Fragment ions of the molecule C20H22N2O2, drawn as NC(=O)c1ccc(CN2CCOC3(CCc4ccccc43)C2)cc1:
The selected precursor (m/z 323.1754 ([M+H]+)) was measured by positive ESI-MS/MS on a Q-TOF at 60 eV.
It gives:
strong (>30%): 106.066 [C7H8N+]
medium (5-30%): 128.063 [C10H8+] 79.055 [C6H7+] 77.040 [C6H5+]
weak (<5%): 134.061 [C8H8NO+] 129.070 [C10H9+] 127.055 [C10H7+]
